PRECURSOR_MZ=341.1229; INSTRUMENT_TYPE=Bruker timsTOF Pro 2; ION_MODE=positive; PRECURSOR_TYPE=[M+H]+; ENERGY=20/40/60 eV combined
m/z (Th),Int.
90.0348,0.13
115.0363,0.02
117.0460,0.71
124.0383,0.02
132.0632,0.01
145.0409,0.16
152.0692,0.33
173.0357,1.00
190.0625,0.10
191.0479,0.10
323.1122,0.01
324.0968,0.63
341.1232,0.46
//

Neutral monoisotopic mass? 340.1147
Which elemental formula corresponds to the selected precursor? C15H16F3N4O2+
Can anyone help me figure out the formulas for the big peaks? 324.0968 C15H13F3N3O2+; 190.0625 C9H8N3O2+; 173.0357 C9H5N2O2+; 152.0692 C6H9F3N+
Any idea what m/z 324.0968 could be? C15H13F3N3O2+
Losses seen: H3N (ammonia) to 324.0968
Elemental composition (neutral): C15H15F3N4O2
Calc. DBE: 9
Functional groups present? amide, primary amine, pyridine, piperidine, trifluoromethyl
Structure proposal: NC1CCC(C(F)(F)F)N(C(=O)c2coc(-c3cccnc3)n2)C1
